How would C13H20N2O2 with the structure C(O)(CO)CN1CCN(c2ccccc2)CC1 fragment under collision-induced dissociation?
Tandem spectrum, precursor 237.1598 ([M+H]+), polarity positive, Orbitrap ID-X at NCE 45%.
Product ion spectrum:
Abundant (above 30% of base peak) | 70.065, 84.081, 118.086, 120.081, 132.081, 160.100, 237.160
Less abundant (5-30%) | 56.050, 58.065, 74.060, 100.076, 104.049, 118.065, 159.092, 163.123, 175.123, 189.139
Low abundance (below 5%) | 57.034, 146.096, 219.150
